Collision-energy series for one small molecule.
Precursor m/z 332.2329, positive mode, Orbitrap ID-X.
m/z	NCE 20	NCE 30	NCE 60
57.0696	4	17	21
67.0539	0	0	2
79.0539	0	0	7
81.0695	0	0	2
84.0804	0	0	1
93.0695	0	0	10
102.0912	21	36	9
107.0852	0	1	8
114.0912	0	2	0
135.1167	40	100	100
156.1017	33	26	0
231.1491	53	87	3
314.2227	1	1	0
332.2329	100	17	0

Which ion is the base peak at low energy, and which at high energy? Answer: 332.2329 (C19H30N3O2+) and 135.1167 (C10H15+), respectively.
Ionization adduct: [M+H]+
Fragment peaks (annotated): 231.1491 C14H19N2O+; 135.1167 C10H15+; 102.0912 C5H12NO+; 93.0695 C7H9+; 57.0696 C4H9+
Proposed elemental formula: C19H29N3O2
Compound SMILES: CC(C)(C)C(=O)NCCc1nc(C23CC4CC(CC(C4)C2)C3)no1
